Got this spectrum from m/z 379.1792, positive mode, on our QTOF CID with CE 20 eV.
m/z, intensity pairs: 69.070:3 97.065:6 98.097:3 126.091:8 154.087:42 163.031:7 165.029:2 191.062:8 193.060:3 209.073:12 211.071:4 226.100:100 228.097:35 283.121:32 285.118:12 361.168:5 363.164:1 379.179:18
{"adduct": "[M+H]+", "neutral_mass": "378.1710", "precursor_ion": "C20H28ClN2O3+", "formula": "C20H27ClN2O3", "groups": "amide, benzene ring, aryl chloride", "smiles": "C1COCCC1(CNC(=O)CNC(=O)C1CCCC1)c1ccc(Cl)cc1", "name": "N-{[4-(4-chlorophenyl)oxan-4-yl]methyl}-2-(cyclopentylformamido)acetamide"}
